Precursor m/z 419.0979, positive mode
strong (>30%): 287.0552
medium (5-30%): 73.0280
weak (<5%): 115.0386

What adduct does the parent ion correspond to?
[M+H]+
What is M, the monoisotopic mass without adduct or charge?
418.0900
Which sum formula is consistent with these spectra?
C20H18O10
Major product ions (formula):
287.0552 C15H11O6+; 73.0280 C3H5O2+
State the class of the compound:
Phenylpropanoids and polyketides > Flavonoids > Flavonoid glycosides
Natural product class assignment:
Shikimates and Phenylpropanoids > Flavonoids > Flavonols
Q: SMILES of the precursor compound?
Oc1cc(O)cc2oc(-c3ccc(O)cc3)c(OC3OCC(O)C(O)C3O)c(=O)c12
Source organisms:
Rosa gallica, Rosa chinensis
Instrument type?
Orbitrap ID-X
CE:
15% (normalized)
